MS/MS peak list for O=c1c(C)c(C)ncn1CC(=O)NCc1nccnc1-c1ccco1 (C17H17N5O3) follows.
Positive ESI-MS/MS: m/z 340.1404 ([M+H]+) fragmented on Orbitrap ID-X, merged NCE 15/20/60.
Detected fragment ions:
msms = {
    165.066: 100,
    137.071: 21,
    68.049: 19,
    155.081: 11,
    69.033: 8,
    340.140: 7,
    107.060: 6,
    176.082: 4,
    131.060: 3,
    159.055: 3,
    81.033: 2
}
